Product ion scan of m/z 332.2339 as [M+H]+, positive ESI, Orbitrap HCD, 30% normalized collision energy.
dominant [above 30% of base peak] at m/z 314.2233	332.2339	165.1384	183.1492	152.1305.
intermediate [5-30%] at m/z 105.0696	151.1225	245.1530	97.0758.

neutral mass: 331.2260
candidate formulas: C19H29N3O2 (+2.0 ppm), C17H34NO3P (-3.0 ppm), C9H27F2N9O2 (+3.2 ppm), C18H34ClNO2 (-3.6 ppm), C14H30ClN7 (+4.5 ppm); 7 CHNOPSFCl formulas within 5 ppm
formula: C19H29N3O2
precursor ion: C19H30N3O2+
rdbe: 7
smiles: Cc1ccc(CNC(=O)CN2CCN(CC(O)C3CC3)CC2)cc1
